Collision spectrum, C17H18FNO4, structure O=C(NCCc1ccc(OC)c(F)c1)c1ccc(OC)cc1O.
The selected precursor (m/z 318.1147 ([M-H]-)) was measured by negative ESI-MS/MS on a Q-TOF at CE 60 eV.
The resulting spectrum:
s [over 30%]: 91.0195 [C6H3O-]	105.0218 [C6H3NO-]	108.0216 [C6H4O2-]	133.0167 [C7H3NO2-]	135.0087 [C7H3O3-]
m [5 to 30%]: 121.0296 [C7H5O2-]	124.0337 [C7H5FO-]	151.0270 [C7H5NO3-]
CCS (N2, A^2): 178.8
